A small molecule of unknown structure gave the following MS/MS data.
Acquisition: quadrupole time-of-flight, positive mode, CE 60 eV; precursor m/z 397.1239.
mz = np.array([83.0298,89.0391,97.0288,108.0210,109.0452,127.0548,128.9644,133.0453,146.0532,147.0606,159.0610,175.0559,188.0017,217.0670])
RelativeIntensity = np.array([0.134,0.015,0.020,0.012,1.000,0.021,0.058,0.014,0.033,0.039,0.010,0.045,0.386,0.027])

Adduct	[M+H]+
Neutral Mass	396.1155
Diagnostic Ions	109.0452 = fluorobenzyl
Formula	C18H21FN2O5S
Rdbe	9
Groups	amide; sulfonamide; benzene ring; furan; aryl fluoride
Smiles	Cc1oc(S(N)(=O)=O)cc1C(=O)N(Cc1cccc(F)c1)CC1CCCO1
